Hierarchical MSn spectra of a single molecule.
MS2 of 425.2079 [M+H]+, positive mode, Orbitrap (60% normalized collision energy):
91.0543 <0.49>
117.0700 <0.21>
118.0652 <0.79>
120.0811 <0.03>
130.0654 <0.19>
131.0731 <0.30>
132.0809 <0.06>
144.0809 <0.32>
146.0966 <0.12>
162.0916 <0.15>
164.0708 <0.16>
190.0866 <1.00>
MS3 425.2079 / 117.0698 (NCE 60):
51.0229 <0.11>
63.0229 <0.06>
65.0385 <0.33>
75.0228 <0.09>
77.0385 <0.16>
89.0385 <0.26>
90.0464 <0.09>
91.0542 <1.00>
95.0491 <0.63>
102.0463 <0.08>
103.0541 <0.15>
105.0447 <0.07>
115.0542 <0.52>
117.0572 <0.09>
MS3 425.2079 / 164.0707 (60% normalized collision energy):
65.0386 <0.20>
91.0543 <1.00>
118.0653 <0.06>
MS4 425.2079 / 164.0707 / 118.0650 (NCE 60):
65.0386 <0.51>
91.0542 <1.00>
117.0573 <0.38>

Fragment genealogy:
C24H29N2O5+, minus C15H20N2O5 gives C9H9+
C24H29N2O5+, minus C15H19NO3 gives C9H10NO2+, minus CH2O2 gives C8H8N+
FORMULA: C24H28N2O5
CLASS: Amino acids, peptides, and analogues
NAME: benazepril
SMILES: CCOC(=O)C(CCc1ccccc1)NC1CCc2ccccc2N(CC(=O)O)C1=O
